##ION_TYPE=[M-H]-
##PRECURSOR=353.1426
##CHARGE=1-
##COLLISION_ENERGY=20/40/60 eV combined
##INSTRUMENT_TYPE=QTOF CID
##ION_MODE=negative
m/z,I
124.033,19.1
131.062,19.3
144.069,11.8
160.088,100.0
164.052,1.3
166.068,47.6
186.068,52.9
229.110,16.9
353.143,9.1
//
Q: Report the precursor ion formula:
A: C19H18FN4O2-
Q: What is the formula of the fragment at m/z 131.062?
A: C8H7N2-
Q: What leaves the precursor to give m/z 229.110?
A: C7H5FO
Q: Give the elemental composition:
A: C19H19FN4O2
Q: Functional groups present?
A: urea, benzene ring, imidazole, aryl fluoride
Q: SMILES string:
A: Cc1cccc2[nH]c(CNC(=O)N3CCOc4cc(F)ccc4C3)nc12
